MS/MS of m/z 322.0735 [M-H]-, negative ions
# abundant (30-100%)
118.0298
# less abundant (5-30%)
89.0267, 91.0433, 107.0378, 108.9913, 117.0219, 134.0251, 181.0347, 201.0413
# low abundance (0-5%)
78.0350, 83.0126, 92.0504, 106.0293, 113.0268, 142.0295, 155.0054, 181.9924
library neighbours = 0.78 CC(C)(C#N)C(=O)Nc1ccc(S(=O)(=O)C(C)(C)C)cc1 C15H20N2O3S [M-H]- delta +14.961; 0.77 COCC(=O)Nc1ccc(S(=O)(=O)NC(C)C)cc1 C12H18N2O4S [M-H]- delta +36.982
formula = C13H16F3NO3S
fragments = 118.0298 C7H4NO-; 117.0219 C7H3NO-; 108.9913 C3F3O-; 91.0433 C6H5N-; 89.0267 C6H3N-
smiles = CC(C)(C)S(=O)(=O)c1ccc(NC(=O)CC(F)(F)F)cc1
instrument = Bruker timsTOF Pro 2
collision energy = 60 eV
ccs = 170.4
